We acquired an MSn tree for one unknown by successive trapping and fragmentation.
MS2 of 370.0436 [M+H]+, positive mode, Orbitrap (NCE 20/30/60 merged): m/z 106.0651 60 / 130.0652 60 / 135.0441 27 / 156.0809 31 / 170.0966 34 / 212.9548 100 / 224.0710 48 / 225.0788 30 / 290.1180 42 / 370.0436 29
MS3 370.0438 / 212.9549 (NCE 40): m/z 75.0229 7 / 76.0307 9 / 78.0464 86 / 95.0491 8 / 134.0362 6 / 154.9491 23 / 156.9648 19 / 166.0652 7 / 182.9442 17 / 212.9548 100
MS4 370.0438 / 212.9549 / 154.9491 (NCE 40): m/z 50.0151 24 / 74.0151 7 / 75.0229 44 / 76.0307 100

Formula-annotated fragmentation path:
C19H17BrNO2+, minus C11H11N gives C8H6BrO2+, minus C2H2O2 gives C6H4Br+
Q: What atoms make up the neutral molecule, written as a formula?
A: C19H16BrNO2
Q: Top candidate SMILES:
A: Brc1cc2c(cc1C1Nc3ccccc3C3C=CCC31)OCO2
